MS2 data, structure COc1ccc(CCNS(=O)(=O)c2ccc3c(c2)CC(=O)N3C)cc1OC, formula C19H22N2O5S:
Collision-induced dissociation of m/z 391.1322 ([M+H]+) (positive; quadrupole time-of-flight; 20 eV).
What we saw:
mass = { 391.1308, 374.1053, 210.0222, 180.1027, 165.0917, 164.0838, 162.0551, 152.0833, 150.0688 };
RelativeIntensity = { 13, 17, 10, 2, 100, 5, 2, 4, 2 };
Collision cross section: 180.5
